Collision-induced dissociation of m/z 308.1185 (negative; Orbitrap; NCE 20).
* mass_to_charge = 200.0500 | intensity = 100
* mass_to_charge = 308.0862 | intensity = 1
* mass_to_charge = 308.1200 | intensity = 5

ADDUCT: [M-H]-
CANDIDATE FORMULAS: C13H19N5O2S (-0.5 ppm), C11H13F2N9 (-1.4 ppm), C8H20ClN9S (+2.2 ppm), C12H23NO6S (+3.8 ppm); 15 CHNOPSFCl formulas within 5 ppm
FORMULA: C13H19N5O2S
FRAGMENTS: 200.0500 C7H10N3O2S-
SMILES: CCc1cc(CNS(=O)(=O)c2cn3c(n2)CCCC3)[nH]n1
NAME: N-[(3-ethyl-1H-pyrazol-5-yl)methyl]-5H,6H,7H,8H-imidazo[1,2-a]pyridine-2-sulfonamide
